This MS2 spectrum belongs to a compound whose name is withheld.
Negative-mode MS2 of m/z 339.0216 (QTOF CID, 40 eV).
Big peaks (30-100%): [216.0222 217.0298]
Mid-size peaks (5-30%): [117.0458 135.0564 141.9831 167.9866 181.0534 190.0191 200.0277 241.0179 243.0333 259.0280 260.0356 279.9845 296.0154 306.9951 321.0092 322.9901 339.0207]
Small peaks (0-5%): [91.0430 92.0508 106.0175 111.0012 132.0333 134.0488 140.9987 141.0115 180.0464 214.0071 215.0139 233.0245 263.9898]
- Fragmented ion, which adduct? [M-H]-
- Monoisotopic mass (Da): 340.0285
- Report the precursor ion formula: C14H12ClN2O4S-
- Formula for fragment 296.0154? C13H11ClNO3S-
- what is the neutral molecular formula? C14H13ClN2O4S
- What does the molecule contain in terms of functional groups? amide; methoxy; aniline nitrogen; sulfonamide; benzene ring; aryl chloride
- Elucidated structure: COc1ccc(Cl)cc1S(=O)(=O)Nc1ccccc1C(N)=O
